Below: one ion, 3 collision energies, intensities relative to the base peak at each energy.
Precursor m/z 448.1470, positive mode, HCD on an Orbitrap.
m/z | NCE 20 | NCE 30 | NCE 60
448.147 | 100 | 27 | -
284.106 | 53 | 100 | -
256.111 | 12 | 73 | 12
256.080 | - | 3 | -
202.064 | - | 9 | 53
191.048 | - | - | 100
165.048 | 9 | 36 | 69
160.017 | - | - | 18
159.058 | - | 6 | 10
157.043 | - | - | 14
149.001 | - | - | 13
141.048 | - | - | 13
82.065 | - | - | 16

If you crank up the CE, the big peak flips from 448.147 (C20H26N5O3S2+) to 191.048 (C6H11N2O3S+).
- How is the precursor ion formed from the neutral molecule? [M+H]+
- Interpreted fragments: 284.106 C12H18N3O3S+, 256.111 C11H18N3O2S+, 202.064 C7H12N3O2S+, 191.048 C6H11N2O3S+, 165.048 C8H9N2S+, 160.017 C4H6N3O2S+, 157.043 C6H9N2OS+, 82.065 C5H8N+
- Provide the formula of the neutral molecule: C20H25N5O3S2
- Structure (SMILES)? Cc1ccc2nc(NC(=O)C3CCN(S(=O)(=O)c4cn(C(C)C)cn4)CC3)sc2c1
- Name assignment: N-(6-METHYL-1,3-BENZOTHIAZOL-2-YL)-1-{[1-(PROPAN-2-YL)-1H-IMIDAZOL-4-YL]SULFONYL}PIPERIDINE-4-CARBOXAMIDE
